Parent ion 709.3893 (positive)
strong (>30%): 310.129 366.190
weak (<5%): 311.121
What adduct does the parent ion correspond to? [2M+Na]+. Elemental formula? C18H25N5O2. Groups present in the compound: amide, pyridine, pyrimidine. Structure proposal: Cc1cc(CNC(=O)c2ccc(OC(C)(C)C)nc2)nc(N(C)C)n1. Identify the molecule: 6-(tert-butoxy)-N-{[2-(dimethylamino)-6-methylpyrimidin-4-yl]methyl}pyridine-3-carboxamide. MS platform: Bruker timsTOF Pro 2. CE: stepped 20/40/60 eV. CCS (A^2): 280.3.
